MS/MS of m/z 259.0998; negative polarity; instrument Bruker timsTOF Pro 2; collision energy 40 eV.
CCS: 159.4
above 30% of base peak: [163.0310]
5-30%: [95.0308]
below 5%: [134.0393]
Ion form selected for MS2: [M-H]-. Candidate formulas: C13H13FN4O (-1.0 ppm), C10H14F2N4O2 (-5.4 ppm), C13H16N4S (-9.6 ppm), C7H15F3N4O3 (-9.8 ppm); 20 CHNOPSFCl formulas within 10 ppm. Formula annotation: C13H13FN4O. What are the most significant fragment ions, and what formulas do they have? 95.0308 C6H4F-. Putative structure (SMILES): Cc1nnc(NC(=O)c2cccc(F)c2)n1C1CC1.
